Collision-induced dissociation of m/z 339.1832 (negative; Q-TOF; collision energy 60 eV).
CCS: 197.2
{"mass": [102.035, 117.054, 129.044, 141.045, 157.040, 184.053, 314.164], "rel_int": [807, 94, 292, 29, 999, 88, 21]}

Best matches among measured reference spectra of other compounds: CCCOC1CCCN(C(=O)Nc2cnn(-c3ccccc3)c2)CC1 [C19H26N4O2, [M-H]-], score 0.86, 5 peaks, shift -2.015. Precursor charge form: [M-H]-. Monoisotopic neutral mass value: 340.1899. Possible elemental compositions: C19H24N4O2 (+1.6 ppm), C17H29N2O3P (-3.2 ppm), C16H30F2O3S (+6.2 ppm), C19H29FO2S (+9.5 ppm); 38 CHNOPSFCl formulas within 10 ppm. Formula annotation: C19H24N4O2. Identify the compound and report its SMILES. O=C(Nc1cnn(-c2ccccc2)c1)N1CCC(OC2CCC2)CC1. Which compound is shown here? 4-cyclobutoxy-N-(1-phenyl-1H-pyrazol-4-yl)piperidine-1-carboxamide.
